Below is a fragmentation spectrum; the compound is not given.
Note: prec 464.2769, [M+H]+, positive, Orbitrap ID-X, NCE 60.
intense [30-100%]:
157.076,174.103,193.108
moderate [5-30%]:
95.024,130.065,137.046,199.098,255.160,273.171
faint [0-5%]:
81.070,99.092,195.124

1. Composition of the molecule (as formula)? C25H33N7O2
2. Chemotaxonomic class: Imidazoles
3. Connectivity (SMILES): CCCCNc1ncc(C(=O)NCc2ccc(-n3ccnc3)cc2)c(NC2CCC(O)CC2)n1
